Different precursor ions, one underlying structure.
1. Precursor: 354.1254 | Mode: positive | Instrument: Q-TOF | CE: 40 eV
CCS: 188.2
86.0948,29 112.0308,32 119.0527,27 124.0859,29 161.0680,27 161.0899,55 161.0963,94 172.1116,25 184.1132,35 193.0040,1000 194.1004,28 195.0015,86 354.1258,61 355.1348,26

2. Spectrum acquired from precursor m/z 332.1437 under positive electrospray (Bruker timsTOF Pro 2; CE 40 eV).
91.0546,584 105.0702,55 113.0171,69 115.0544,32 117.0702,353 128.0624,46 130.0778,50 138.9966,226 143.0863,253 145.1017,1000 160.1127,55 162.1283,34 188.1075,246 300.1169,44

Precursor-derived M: 331.1362 from 354.1254 as [M+Na]+, 331.1364 from 332.1437 as [M+H]+.
formula: C17H21N3O2S
fragments: from the [M+H]+ precursor, 188.1075 C12H14NO+; 145.1017 C11H13+; 143.0863 C11H11+; 117.0702 C9H9+; 91.0546 C7H7+
smiles: c1ccc(CC2CCN(C(=O)Nc3nc(COC)cs3)C2)cc1
